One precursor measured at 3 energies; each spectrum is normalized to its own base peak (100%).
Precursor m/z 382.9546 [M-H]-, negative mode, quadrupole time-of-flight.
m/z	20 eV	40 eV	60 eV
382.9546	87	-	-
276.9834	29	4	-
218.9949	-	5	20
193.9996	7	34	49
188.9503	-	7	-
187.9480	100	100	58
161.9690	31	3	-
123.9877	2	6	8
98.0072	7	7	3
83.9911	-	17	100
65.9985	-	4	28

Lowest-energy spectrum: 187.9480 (C5H2NO3S2-) on top. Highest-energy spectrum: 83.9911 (C3H2NS-) on top.
Top-ranked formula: C12H8ClF3N2O3S2. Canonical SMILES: O=C(CS(=O)(=O)c1nccs1)Nc1ccc(Cl)c(C(F)(F)F)c1.
